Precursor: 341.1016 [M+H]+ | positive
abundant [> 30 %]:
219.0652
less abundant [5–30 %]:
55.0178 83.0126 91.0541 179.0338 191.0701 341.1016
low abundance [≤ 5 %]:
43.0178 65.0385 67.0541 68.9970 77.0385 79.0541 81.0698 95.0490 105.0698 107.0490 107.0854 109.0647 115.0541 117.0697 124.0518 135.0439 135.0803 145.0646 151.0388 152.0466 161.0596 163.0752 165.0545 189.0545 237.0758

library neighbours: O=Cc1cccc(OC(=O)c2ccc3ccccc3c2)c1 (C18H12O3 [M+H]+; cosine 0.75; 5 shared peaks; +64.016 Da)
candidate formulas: C15H20F4S2 (+0.2 ppm), C19H16O6 (-1.1 ppm), C10H18F2N6OS2 (-2.5 ppm); 46 CHNOPSFCl formulas within 5 ppm
formula: C19H16O6
fragments: 219.0652 C12H11O4+, 191.0701 C11H11O3+, 91.0541 C7H7+
class: Homoisoflavonoids
np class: Polyketides / Chromanes / Chromones
name: Methylophiopogonone A
smiles: Cc1c(O)c(C)c2occ(Cc3ccc4c(c3)OCO4)c(=O)c2c1O
reported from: Ophiopogon japonicus
instrument: Orbitrap ID-X, MSn scans merged into one pseudo-MS2
collision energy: stepped or merged NCE 20/30/40/60
